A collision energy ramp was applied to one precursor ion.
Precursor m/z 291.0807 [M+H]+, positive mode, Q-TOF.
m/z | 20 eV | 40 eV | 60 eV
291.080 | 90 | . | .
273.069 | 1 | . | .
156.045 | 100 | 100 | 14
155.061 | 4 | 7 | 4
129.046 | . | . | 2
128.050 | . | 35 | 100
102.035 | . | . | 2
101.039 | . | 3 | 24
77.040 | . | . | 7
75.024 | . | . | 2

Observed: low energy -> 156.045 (C10H6NO+) base peak; high energy -> 128.050 (C9H6N+) base peak.
FORMULA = C14H14N2O3S
SMILES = O=C(NC1CCS(=O)(=O)C1)c1cccc2cccnc12
